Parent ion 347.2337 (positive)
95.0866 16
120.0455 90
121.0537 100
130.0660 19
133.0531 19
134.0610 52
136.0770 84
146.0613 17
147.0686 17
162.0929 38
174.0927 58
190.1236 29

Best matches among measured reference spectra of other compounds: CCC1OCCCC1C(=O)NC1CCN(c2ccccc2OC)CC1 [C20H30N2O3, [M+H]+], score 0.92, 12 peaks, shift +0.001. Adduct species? [M+H]+. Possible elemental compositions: C20H30N2O3 (+2.3 ppm), C18H35O4P (-2.5 ppm), C19H35ClO3 (-3.0 ppm); 19 CHNOPSFCl formulas within 10 ppm. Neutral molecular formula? C20H30N2O3. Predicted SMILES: CCC1CC(C(=O)NC2CCN(c3ccccc3OC)CC2)CCO1. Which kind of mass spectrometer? Bruker timsTOF Pro 2. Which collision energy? 60 eV. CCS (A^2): 186.4.
